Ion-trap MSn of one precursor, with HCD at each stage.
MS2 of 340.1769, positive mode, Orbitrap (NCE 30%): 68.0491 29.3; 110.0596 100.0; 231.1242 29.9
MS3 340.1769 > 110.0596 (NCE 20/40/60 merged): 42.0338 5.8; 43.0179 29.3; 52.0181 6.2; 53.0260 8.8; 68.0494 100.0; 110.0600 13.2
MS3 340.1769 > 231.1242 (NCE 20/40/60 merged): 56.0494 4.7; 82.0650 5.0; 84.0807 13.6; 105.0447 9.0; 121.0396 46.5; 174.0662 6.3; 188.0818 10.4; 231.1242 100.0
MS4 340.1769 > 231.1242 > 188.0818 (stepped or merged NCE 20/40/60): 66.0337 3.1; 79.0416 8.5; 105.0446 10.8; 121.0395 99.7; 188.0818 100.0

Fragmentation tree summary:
C18H22N5O2+ -(C12H14N4O)-> C6H8NO+
C18H22N5O2+ -(C6H7NO)-> C12H15N4O+ -(C2H5N)-> C10H10N3O+
ADDUCT	[M+H]+
FORMULA	C18H21N5O2
SMILES	Cc1noc(C)c1CN1CCCC(c2nc(-c3ccncc3)no2)C1
